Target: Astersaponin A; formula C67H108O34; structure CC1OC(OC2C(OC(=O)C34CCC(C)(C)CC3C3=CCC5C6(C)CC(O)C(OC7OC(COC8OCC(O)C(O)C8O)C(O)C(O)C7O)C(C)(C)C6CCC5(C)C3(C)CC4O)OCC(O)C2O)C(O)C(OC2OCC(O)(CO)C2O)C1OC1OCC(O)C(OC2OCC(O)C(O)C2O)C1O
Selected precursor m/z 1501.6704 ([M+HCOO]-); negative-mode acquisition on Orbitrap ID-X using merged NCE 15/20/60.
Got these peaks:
131.0346,58.4 = C5H7O4-
115.0401,45.7 = C5H7O3-
113.0242,56.9 = C5H5O3-
85.0291,84.1 = C4H5O2-
73.0291,56.1 = C3H5O2-
71.0135,100.0 = C3H3O2-
